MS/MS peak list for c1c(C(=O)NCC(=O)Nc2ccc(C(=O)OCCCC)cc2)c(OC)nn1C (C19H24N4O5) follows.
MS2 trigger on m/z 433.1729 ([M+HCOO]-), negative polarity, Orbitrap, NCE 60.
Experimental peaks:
```
> 192.1021 999
> 135.0319 850
> 91.0421 182
> 179.0328 138
> 136.0397 96
> 92.0499 57
> 194.0562 56
> 138.0428 25
> 108.0323 21
```
